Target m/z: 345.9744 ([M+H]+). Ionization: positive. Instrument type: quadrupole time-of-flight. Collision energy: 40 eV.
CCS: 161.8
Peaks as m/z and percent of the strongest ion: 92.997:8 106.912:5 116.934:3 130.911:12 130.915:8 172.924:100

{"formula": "C12H12BrNO4S", "smiles": "C#CCN(C(=O)c1ccoc1Br)C1CCS(=O)(=O)C1", "name": "2-bromo-N-(1,1-dioxo-1lambda6-thiolan-3-yl)-N-(prop-2-yn-1-yl)furan-3-carboxamide"}
